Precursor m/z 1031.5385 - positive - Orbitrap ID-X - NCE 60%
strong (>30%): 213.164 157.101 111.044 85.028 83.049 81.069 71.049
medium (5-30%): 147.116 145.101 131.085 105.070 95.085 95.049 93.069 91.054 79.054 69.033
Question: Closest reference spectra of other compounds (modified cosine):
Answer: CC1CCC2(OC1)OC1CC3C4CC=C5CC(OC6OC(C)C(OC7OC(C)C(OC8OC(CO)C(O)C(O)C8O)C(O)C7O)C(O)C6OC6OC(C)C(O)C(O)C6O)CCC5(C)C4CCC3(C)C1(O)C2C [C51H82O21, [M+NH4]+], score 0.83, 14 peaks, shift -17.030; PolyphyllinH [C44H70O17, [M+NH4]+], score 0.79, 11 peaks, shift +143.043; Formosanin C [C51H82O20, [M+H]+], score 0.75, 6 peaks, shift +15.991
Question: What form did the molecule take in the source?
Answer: [M+H-H2O]+
Question: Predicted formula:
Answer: C51H84O22
Question: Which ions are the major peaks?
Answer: 85.028 C4H5O2+; 83.049 C5H7O+; 71.049 C4H7O+
Question: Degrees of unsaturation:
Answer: 10
Question: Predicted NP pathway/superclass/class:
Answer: Terpenoids > Steroids > Furostane steroids
Question: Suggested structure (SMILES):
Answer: C12=CCC3C(CCC4(C)C3CC3OC(CCC(C)COC5OC(CO)C(O)C(O)C5O)(OC)C(C)C34)C1(C)CCC(OC1OC(CO)C(OC3OC(CO)C(O)C3O)C(OC3OC(C)C(O)C(O)C3O)C1O)C2
Question: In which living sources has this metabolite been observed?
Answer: Paris polyphylla
